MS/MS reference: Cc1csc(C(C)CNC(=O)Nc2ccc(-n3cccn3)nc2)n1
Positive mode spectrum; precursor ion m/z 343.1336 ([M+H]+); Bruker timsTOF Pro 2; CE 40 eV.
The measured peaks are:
intense [> 30 %]: 128.053 / 140.053 / 187.062
moderate [5–30 %]: 117.058 / 157.080 / 159.058 / 183.059
faint [≤ 5 %]: 116.050 / 119.024 / 127.046 / 131.061 / 133.040 / 158.048 / 160.051 / 161.083
